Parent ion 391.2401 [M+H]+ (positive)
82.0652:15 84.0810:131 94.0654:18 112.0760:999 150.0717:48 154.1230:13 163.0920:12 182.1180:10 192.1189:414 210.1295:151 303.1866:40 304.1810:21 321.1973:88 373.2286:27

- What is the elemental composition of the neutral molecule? C22H31FN2O3
- PRECURSOR_FORMULA: C22H32FN2O3+
- Peak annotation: 321.1973 C18H26FN2O2+, 303.1866 C18H24FN2O+, 210.1295 C12H17FNO+, 192.1189 C12H15FN+, 150.0717 C9H9FN+, 112.0760 C6H10NO+, 84.0810 C5H10N+
- Any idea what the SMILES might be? CC(C)C(=O)N1CCC(C(=O)N2CCC(O)(Cc3cccc(F)c3)CC2)CC1
- MS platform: Bruker timsTOF Pro 2
- CE: 40 eV
- CCS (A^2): 196.8
